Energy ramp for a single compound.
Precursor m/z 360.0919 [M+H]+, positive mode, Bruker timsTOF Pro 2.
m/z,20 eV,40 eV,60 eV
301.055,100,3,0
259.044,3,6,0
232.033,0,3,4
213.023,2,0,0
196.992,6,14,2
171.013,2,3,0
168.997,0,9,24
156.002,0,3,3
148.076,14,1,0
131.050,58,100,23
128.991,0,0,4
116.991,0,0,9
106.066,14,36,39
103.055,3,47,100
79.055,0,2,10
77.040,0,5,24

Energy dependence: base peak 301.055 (C16H11ClFN2O+) at low CE -> 103.055 (C8H7+) at high CE.
FRAGMENTS: 301.055 C16H11ClFN2O+; 196.992 C8H3ClFN2O+; 168.997 C7H3ClFN2+; 131.050 C9H7O+; 103.055 C8H7+
FORMULA: C18H15ClFN3O2
SMILES: CC(=O)NC(Cc1nc(-c2ccc(F)cc2Cl)no1)c1ccccc1
